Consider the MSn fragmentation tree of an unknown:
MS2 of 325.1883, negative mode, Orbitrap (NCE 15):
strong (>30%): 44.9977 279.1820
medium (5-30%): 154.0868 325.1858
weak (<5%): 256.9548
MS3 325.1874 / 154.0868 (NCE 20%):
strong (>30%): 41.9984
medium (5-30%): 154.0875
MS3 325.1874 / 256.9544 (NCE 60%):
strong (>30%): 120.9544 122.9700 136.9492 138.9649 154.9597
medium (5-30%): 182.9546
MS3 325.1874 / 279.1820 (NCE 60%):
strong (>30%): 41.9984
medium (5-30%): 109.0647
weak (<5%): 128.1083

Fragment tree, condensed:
C15H25N4O4-, minus C7H13N3O2 gives C8H12NO2-
C15H25N4O4-, minus CH2O2 gives C14H23N4O2-
Ion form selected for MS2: [M+HCOO]-
Provide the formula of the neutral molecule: C14H24N4O2
What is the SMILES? CCc1nn(C)cc1NC(=O)NCC1(O)CCCCC1
